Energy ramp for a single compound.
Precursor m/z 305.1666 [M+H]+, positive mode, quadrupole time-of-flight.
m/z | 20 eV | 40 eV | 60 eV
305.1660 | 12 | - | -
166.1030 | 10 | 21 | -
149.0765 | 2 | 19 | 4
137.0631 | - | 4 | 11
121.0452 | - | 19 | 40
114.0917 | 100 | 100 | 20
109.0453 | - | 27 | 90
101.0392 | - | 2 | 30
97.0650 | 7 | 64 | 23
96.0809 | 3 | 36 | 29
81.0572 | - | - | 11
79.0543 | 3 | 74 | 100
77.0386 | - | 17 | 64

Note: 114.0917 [C6H12NO+] is the top peak at low CE, replaced by 79.0543 [C6H7+] once the energy is high.
fragments	166.1030 C10H13FN+, 149.0765 C10H10F+, 137.0631 C8H8FN+, 121.0452 C8H6F+, 114.0917 C6H12NO+, 109.0453 C7H6F+, 97.0650 C6H9O+, 96.0809 C6H10N+
formula	C17H21FN2O2
smiles	C1C2CCC(O2)C1NC(=O)NCC1(c2ccc(F)cc2)CC1
